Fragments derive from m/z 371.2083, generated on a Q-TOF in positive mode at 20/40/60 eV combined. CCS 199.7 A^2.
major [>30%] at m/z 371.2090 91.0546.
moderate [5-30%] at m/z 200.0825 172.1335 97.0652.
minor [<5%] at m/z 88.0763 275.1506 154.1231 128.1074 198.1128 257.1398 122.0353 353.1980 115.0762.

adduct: [M+H]+
formula: C20H26N4O3
smiles: CC1CN(C(=O)Nc2cnn(Cc3ccccc3)c2)CC2(CCOC2C)O1
